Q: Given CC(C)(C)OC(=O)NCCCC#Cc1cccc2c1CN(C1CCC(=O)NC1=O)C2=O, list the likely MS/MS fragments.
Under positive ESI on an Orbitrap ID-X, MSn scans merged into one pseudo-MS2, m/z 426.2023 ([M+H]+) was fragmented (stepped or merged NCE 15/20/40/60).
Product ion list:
**STRONG (above 30% of base peak)** 129.0697 [C10H9+]	170.0964 [C12H12N+]	198.0914 [C13H12NO+]	215.1180 [C13H15N2O+]	326.1499 [C18H20N3O3+]	370.1391 [C19H20N3O5+]
**MEDIUM (5-30%)** 84.0442 [C4H6NO+]	115.0541 [C9H7+]	142.0650 [C10H8N+]	144.0806 [C10H10N+]	169.0886 [C12H11N+]	170.0600 [C11H8NO+]	187.0865 [C11H11N2O+]	241.0971 [C14H13N2O2+]	253.1336 [C16H17N2O+]	259.1077 [C14H15N2O3+]	279.1129 [C17H15N2O2+]	297.1235 [C17H17N2O3+]	352.1285 [C19H18N3O4+]
